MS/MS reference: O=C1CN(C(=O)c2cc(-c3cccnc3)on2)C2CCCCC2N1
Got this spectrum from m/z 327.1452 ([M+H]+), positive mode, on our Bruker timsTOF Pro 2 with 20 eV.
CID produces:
strong (>30%): 181.098 327.146
medium (5-30%): 81.070 98.097 101.035 106.029 147.056 153.103 299.150
CCS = 192.5
